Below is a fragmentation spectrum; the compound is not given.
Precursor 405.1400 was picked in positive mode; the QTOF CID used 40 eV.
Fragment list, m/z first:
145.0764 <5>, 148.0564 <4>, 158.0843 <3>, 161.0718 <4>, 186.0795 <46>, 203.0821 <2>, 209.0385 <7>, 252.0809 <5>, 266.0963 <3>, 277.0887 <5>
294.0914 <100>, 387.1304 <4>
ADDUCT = [M+H]+
NEUTRAL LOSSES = H2O (water) to 387.1304
FORMULA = C19H21FN4O3S
GROUPS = amide; sulfonamide; benzene ring; imidazole; aryl fluoride
NAME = 3-[5-(dimethylsulfamoyl)-1-methyl-1H-1,3-benzodiazol-2-yl]-N-(4-fluorophenyl)propanamide
SMILES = CN(C)S(=O)(=O)c1ccc2c(c1)nc(CCC(=O)Nc1ccc(F)cc1)n2C
